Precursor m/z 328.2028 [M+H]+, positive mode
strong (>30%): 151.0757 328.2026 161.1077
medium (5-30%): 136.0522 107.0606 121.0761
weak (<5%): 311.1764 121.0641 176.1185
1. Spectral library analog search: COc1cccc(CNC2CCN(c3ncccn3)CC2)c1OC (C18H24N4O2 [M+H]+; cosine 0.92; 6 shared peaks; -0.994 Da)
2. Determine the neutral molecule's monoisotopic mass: 327.1947
3. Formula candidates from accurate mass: C14H28F3N3S (-0.2 ppm), C17H30NO3P (-2.5 ppm), C19H25N3O2 (+2.6 ppm), C14H25F4N3O (+6.6 ppm), C12H22FN9O (+7.3 ppm); 28 CHNOPSFCl formulas within 10 ppm
4. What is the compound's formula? C19H25N3O2
5. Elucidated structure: N(Cc1cccc(OC)c1OC)C1CCN(c2ccccn2)CC1
6. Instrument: Bruker timsTOF Pro 2
7. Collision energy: 20 eV
8. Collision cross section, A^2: 174.6
